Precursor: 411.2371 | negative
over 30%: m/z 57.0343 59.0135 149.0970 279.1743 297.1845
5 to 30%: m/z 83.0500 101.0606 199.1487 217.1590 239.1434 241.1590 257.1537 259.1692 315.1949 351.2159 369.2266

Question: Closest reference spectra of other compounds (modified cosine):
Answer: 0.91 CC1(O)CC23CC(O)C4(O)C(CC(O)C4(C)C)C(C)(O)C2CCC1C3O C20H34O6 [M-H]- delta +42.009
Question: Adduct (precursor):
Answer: [M-H]-
Question: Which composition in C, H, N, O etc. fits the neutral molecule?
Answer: C22H36O7
Question: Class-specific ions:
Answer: 59.0135 = acetate or sugar cross-ring ion
Question: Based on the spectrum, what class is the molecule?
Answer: Lipids and lipid-like molecules > Prenol lipids > Diterpenoids
Question: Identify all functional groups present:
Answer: ester, alcohol
Question: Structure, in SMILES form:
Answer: C1(C)(O)C2CCC3C(OC(C)=O)C2(CC(O)C2(O)C1CC(O)C2(C)C)CC3(C)O
Question: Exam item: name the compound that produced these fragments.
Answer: Grayanotoxin i
Question: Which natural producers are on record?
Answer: Eubotryoides grayana, Rhododendron luteum, Rhododendron decorum, among others
Question: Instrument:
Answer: Orbitrap ID-X
Question: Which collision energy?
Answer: NCE 60%
